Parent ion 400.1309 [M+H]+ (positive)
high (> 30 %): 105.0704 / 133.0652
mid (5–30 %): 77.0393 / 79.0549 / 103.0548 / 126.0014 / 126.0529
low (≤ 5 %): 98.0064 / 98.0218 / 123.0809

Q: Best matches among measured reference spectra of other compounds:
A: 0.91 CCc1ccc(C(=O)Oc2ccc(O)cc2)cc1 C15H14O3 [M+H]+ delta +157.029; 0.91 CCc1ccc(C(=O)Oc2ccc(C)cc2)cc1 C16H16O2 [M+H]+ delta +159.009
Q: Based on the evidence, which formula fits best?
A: C18H20F3N3O2S
Q: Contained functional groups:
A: amide; primary amine; benzene ring; thiophene; trifluoromethyl
Q: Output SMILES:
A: CCc1ccc(C(=O)Nc2sccc2C(=O)NC(CCN)C(F)(F)F)cc1
Q: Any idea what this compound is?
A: N-(4-amino-1,1,1-trifluorobutan-2-yl)-2-(4-ethylbenzamido)thiophene-3-carboxamide
Q: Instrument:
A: Bruker timsTOF Pro 2
Q: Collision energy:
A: 60 eV
Q: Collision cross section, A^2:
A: 191.9
